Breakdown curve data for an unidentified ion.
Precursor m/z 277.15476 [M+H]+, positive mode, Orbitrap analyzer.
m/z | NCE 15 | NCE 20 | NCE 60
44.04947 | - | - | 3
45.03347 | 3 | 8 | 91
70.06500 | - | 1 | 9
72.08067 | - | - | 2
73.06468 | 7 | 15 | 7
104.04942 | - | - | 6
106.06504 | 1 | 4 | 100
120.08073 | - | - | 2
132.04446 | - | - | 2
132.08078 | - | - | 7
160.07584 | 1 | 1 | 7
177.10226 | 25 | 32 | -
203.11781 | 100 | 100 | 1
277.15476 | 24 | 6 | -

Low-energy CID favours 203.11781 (C12H15N2O+), whereas high-energy CID favours 106.06504 (C7H8N+).
Formula: C15H20N2O3
Smiles: CC(OCC)C(=O)NC1CCN(c2ccccc2)C1=O
